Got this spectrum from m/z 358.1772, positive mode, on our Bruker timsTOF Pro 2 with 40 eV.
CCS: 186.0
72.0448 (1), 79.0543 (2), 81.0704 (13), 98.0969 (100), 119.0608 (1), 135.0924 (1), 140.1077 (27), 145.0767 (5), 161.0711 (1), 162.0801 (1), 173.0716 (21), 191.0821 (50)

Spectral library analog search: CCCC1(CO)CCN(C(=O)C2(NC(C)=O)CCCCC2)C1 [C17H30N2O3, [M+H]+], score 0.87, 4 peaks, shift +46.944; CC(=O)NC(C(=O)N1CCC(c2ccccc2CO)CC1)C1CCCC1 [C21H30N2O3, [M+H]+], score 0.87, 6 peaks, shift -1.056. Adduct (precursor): [M+H]+. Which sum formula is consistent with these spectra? C19H23N3O4. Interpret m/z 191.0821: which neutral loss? C9H13NO2. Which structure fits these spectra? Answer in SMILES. CC(=O)NC(C(=O)OCc1cc(=O)n2cc(C)ccc2n1)C1CCCC1.
